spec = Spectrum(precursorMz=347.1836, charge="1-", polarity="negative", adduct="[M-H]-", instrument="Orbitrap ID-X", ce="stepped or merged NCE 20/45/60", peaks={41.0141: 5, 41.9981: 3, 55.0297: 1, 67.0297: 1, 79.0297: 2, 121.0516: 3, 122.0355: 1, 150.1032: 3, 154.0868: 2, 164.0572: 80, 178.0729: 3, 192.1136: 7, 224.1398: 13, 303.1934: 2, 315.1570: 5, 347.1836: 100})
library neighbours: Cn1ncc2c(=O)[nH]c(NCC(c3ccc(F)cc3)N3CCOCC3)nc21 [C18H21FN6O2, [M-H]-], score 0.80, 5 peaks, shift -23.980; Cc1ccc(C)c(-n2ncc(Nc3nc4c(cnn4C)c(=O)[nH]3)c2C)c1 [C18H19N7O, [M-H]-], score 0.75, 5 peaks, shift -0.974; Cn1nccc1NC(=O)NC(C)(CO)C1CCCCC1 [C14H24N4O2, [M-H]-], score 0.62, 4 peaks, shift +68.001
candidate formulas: C16H24N6O3 (-0.3 ppm), C24H28S (-0.8 ppm), C13H25FN6O4 (-3.6 ppm), C15H28F4O4 (-4.3 ppm); 18 CHNOPSFCl formulas within 5 ppm
formula: C16H24N6O3
fragments: 315.1570 C15H19N6O2-, 178.0729 C7H8N5O-, 164.0572 C6H6N5O-
diagnostic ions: 41.9981 = cyanate
smiles: COC(=O)C1CCN(CCCNc2nc3c(cnn3C)c(=O)[nH]2)CC1
